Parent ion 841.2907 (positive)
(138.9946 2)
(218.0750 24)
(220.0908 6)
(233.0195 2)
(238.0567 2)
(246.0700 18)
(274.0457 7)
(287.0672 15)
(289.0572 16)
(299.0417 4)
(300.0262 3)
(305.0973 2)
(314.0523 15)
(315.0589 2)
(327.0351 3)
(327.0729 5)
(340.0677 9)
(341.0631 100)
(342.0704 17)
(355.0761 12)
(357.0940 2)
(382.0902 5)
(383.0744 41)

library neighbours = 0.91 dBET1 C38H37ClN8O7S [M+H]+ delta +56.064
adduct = [M+H]+
formula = C42H45ClN8O7S
smiles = Cc1sc2c(c1C)C(c1ccc(Cl)cc1)=NC(CC(=O)NCCCCCCCCNC(=O)COc1cccc3c1C(=O)N(C1CCC(=O)NC1=O)C3=O)c1nnc(C)n1-2
name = dBET6
instrument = Orbitrap ID-X
collision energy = NCE 45
